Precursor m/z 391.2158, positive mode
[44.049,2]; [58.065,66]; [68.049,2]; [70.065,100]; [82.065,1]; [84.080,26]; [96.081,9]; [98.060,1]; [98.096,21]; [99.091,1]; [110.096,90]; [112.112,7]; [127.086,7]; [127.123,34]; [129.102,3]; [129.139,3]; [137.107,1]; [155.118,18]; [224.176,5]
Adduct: [M+H]+
Candidate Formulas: C20H30N4O2S (-1.1 ppm), C15H30F4N4OS (+2.3 ppm), C15H33F2N2O5P (-2.5 ppm), C13H33ClFN6O2P (+2.6 ppm); 34 CHNOPSFCl formulas within 5 ppm
Formula: C20H30N4O2S
Precursor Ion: C20H31N4O2S+
Diagnostic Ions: 84.080 = tetrahydropyridinium (piperidine type), 70.065 = pyrrolinium (proline/pyrrolidine immonium)
Rdbe: 8
Groups: amide; secondary amine; tertiary amine; piperidine; pyrrolidine; thiophene
Smiles: O=C(NCC1CCCN(CC(=O)N2CCc3sccc3C2)C1)C1CCCN1
Instrument: Orbitrap ID-X
Collision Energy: 60% (normalized)
